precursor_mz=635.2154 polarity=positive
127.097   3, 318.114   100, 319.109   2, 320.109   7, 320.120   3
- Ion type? [2M+H]+
- Write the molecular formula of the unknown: C15H16ClN5O
- Output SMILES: Cc1nnc(CNC(=O)Cc2c[nH]c3cc(Cl)ccc23)n1C
- Instrument: Bruker timsTOF Pro 2
- Collision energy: 20 eV
- CCS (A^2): 228.3
